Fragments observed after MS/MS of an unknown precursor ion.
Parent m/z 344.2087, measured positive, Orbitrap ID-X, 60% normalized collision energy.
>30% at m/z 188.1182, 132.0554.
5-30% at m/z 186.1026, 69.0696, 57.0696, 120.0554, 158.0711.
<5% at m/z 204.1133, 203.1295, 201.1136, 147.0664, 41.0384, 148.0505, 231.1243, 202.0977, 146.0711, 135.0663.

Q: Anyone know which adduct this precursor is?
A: [M+H]+
Q: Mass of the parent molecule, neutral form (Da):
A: 343.2008
Q: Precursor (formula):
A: C18H26N5O2+
Q: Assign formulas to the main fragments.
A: 132.0554 C7H6N3+, 69.0696 C5H9+, 57.0696 C4H9+
Q: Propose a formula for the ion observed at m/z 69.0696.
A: C5H9+
Q: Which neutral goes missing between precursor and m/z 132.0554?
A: C11H20N2O2
Q: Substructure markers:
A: 57.0696 = butyl cation
Q: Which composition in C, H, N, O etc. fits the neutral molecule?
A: C18H25N5O2
Q: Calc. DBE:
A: 9
Q: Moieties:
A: amide, aniline nitrogen, pyridine, piperidine
Q: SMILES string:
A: CC(C)(C)C(=O)NCc1nc(-c2ccc(N3CCCCC3)nc2)no1
